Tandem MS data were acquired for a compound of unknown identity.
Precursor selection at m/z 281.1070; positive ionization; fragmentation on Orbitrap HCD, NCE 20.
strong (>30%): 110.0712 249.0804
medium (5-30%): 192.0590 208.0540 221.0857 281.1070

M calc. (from [M+H]+): 281.1070 - 1.0073 = 280.0997 Da
5 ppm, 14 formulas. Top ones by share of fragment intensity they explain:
C6H15F3N4O5 +1.0 ppm, 78%
C12H16N4O2S +1.2 ppm, 100%
C9H17FN4O3S -2.9 ppm, 84%
Highest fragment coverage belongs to C12H16N4O2S, which deviates by +1.2 ppm and has RDBE 7.
Interpreting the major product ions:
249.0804 C11H13N4OS+, loss of methanol (CH4O)
221.0857 C10H13N4S+, loss of C2H4O2
110.0712 C5H8N3+, loss of C7H9NO2S
Explained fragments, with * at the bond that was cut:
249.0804 *Cc1nc(C)c(C(=O)N(C)c2cnn(C)c2)s1
110.0712 *N(C)c1cnn(C)c1
Conclusion: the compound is s1c(COC)nc(C)c1C(=O)N(C)c1cnn(C)c1, formula C12H16N4O2S.
